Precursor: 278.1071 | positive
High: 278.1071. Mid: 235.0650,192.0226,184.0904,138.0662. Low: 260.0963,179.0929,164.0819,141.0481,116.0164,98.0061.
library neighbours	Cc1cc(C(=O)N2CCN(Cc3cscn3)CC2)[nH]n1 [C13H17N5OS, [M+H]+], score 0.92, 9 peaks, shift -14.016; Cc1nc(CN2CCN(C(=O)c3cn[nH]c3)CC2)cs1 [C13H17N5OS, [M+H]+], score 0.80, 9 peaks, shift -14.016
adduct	[M+H]+
candidate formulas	C6H14F3N5O4 (+0.1 ppm), C12H15N5OS (+0.3 ppm), C13H21Cl2NO (-0.7 ppm); 12 CHNOPSFCl formulas within 5 ppm
formula	C12H15N5OS
smiles	O=C(c1ccn[nH]1)N1CCN(Cc2cscn2)CC1
instrument	Orbitrap ID-X
collision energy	20% (normalized)
